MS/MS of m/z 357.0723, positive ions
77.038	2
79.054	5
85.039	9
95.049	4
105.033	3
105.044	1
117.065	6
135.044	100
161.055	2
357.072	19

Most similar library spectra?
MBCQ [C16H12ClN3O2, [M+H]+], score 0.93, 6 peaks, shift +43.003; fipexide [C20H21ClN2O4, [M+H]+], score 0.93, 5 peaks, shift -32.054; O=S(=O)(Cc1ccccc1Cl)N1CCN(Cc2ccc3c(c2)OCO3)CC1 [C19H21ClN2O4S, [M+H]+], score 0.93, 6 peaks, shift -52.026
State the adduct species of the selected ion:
[M+H]+
What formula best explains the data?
C18H16N2O2S2
What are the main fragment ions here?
135.044 C8H7O2+, 95.049 C6H7O+, 79.054 C6H7+
Substructure-indicative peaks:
135.044 = methylenedioxybenzyl or methoxybenzoyl
Identify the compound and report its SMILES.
c1nc(SCc2ccc3c(c2)OCO3)c2c3c(sc2n1)CCCC3
Which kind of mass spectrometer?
Orbitrap ID-X
Collision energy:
merged NCE 20/30/60
